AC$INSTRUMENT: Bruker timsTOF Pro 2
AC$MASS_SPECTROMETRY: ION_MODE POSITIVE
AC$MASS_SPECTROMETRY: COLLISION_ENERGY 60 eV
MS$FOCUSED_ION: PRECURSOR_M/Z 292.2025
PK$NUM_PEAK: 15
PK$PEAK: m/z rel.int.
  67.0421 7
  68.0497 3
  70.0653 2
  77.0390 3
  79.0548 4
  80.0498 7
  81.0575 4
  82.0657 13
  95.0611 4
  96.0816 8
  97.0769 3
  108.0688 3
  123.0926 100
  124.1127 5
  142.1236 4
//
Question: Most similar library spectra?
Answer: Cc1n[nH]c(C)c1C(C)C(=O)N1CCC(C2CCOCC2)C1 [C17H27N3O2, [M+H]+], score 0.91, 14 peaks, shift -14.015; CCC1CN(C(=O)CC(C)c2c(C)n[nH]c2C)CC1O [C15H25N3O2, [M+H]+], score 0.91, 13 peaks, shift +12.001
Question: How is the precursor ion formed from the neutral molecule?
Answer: [M+H]+
Question: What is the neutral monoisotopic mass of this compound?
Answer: 291.1947
Question: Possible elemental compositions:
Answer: C16H25N3O2 (+1.9 ppm), C14H30NO3P (-3.8 ppm), C13H29N3O2S (-9.7 ppm); 8 CHNOPSFCl formulas within 10 ppm
Question: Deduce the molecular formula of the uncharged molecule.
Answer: C16H25N3O2
Question: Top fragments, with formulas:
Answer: 123.0926 C7H11N2+, 96.0816 C6H10N+, 82.0657 C5H8N+, 80.0498 C5H6N+, 67.0421 C4H5N+
Question: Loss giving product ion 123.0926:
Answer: C9H15NO2
Question: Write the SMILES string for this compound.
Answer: Cc1n[nH]c(C)c1C(C)C(=O)N1CCCC1C1CCCO1
